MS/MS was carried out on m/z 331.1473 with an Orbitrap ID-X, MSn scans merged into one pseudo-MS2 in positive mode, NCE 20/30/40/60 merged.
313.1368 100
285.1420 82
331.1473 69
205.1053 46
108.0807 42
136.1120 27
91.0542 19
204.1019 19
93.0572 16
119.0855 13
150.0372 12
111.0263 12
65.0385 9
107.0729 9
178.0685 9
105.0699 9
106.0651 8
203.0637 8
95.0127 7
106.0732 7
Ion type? [M+H]+. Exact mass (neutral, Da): 330.1402. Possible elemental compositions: C18H22N2O2S (-0.5 ppm), C11H22N8S2 (-2.6 ppm), C15H20F2N2O4 (+2.8 ppm), C12H28Cl2N4S (-3.5 ppm), C19H23O3P (+4.7 ppm); 28 CHNOPSFCl formulas within 5 ppm. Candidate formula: C18H22N2O2S. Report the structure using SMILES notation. CCCC1CC(C)(c2csc(Nc3ccc(C)cc3)n2)OC1=O.
